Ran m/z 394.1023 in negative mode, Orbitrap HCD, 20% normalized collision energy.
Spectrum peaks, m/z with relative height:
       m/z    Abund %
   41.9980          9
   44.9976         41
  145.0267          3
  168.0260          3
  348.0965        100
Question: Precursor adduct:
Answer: [M+HCOO]-
Question: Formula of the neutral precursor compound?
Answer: C17H14F3N3O2
Question: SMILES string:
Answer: Cn1nccc1-c1ccc(CNC(=O)c2ccccc2C(F)(F)F)o1
